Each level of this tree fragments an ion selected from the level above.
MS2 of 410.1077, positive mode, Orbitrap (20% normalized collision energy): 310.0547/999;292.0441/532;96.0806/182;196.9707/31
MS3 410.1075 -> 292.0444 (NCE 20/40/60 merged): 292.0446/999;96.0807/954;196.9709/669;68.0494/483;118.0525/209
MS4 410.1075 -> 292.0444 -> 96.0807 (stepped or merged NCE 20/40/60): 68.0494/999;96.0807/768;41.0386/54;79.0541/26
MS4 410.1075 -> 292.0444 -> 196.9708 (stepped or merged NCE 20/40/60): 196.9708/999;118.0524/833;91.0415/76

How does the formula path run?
C18H25BrN3O3+ -(C5H10O3)-> C13H15BrN3+ -(C7H5BrN2)-> C6H10N+
C18H25BrN3O3+ -(C5H10O3)-> C13H15BrN3+ -(C6H9N)-> C7H6BrN2+
Which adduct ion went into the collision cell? [M+H]+. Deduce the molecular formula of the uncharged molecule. C18H24BrN3O3. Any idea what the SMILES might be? CC(C)(C)OC(=O)N1C2CCC(C2)C1C(=O)Nc1ccc(Br)cc1N.
